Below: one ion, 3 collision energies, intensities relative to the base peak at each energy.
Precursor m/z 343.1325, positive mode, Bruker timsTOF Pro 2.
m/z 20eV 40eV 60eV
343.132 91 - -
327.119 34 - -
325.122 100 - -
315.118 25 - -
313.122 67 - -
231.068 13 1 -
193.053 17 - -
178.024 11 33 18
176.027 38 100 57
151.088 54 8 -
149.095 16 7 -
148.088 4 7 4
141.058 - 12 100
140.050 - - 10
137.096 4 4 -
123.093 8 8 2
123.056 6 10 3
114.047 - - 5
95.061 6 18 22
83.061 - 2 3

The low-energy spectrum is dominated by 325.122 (C18H18ClN4+), the high-energy spectrum by 141.058 (C10H7N+).
1. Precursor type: [M+H]+
2. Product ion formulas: 325.122 C18H18ClN4+; 313.122 C17H18ClN4+; 231.068 C13H12ClN2+; 193.053 C10H10ClN2+; 176.027 C10H7ClN+; 151.088 C8H11N2O+; 141.058 C10H7N+; 140.050 C10H6N+
3. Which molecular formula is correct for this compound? C18H19ClN4O
4. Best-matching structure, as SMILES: Cn1nccc1C1OCCC1NCc1cc(Cl)cc2cccnc12
5. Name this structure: (2S,3S)-N-[(6-chloroquinolin-8-yl)methyl]-2-(1-methyl-1H-pyrazol-5-yl)oxolan-3-amine
